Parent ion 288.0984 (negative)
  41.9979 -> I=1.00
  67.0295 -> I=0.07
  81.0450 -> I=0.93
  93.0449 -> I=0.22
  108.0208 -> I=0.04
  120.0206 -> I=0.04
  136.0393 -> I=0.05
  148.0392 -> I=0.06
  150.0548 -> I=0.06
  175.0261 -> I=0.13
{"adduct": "[M-H]-", "candidate_formulas": "C8H16N7O3P (+1.6 ppm), C14H15N3O4 (-2.0 ppm), C9H15F4N3O3 (+2.5 ppm), C13H18F2NO2P (+4.7 ppm); 13 CHNOPSFCl formulas within 5 ppm", "formula": "C14H15N3O4", "smiles": "COc1ccc(C(=O)NC(Cc2cnc[nH]2)C(=O)O)cc1", "instrument": "Orbitrap ID-X", "collision_energy": "NCE 60%"}
